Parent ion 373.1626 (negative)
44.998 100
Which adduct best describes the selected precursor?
[M+HCOO]-
Which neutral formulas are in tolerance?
C16H20N6O2 (-1.1 ppm), C14H30FO3PS (+2.0 ppm), C10H26Cl2N8 (-4.1 ppm); 21 CHNOPSFCl formulas within 5 ppm
Molecular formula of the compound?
C16H20N6O2
Give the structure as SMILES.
CCNC(=O)N1CCN(C(=O)c2cccc(-n3ccnn3)c2)CC1
Instrument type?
Orbitrap ID-X
Which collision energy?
20% (normalized)
